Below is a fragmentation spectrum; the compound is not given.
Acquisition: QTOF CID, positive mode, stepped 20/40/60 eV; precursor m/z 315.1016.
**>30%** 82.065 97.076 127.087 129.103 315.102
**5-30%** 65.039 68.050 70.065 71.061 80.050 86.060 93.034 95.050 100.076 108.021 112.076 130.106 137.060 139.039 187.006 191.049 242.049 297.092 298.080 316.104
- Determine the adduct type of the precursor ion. [M+H]+
- Molecular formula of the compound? C13H18N2O5S
- Output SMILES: COc1cccc(O)c1S(=O)(=O)N1CC(NC2COC2)C1
